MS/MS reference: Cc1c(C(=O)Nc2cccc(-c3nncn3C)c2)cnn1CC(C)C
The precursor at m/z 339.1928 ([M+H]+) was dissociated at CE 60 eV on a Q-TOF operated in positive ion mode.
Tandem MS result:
82.029;0.03 90.034;0.03[C6H4N+] 92.050;0.02[C6H6N+] 109.040;1.00[C5H5N2O+] 146.071;0.03[C8H8N3+] 147.080;0.03 158.072;0.04[C9H8N3+] 160.051;0.04 160.075;0.02 165.102;0.03[C9H13N2O+] 174.090;0.03 175.099;0.16[C9H11N4+] 201.078;0.18[C10H9N4O+]
CCS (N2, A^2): 193.9
